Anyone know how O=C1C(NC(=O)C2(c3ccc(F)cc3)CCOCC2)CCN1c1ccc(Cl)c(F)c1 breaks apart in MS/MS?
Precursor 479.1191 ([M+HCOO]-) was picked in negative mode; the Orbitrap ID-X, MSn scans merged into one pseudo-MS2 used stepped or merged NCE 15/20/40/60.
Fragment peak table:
strong (>30%): 433.114
medium (5-30%): 144.002 177.072 179.088 197.028 253.018
weak (<5%): 163.056 248.109
